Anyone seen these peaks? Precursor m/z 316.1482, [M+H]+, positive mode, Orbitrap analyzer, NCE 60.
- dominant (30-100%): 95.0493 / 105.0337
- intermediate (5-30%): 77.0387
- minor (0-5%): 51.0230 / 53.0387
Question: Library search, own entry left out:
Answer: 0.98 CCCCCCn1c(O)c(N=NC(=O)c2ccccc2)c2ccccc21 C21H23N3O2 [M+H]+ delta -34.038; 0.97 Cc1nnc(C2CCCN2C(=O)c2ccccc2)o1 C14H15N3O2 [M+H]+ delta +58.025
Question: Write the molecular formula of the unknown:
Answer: C17H21N3OS
Question: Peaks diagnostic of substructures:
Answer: 105.0337 = benzoyl, 77.0387 = phenyl
Question: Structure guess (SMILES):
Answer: CC(C)c1cnc(N2CCN(C(=O)c3ccccc3)CC2)s1
